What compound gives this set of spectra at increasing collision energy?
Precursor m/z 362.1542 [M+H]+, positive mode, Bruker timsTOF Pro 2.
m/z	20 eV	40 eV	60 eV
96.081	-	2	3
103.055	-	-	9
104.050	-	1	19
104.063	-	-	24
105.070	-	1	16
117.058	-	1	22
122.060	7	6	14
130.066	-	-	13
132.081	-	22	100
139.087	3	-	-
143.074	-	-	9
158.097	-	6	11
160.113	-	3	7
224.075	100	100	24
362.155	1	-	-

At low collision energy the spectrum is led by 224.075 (C11H14NO2S+); at high energy, 132.081 (C9H10N+) takes over.
Fragments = 224.075 C11H14NO2S+; 158.097 C11H12N+; 132.081 C9H10N+; 130.066 C9H8N+; 122.060 C7H8NO+; 117.058 C8H7N+; 105.070 C8H9+; 104.063 C8H8+
Formula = C18H23N3O3S
Smiles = Cc1c(C(=O)NC(C)c2ccc(N3CCCS3(=O)=O)cc2)ccn1C
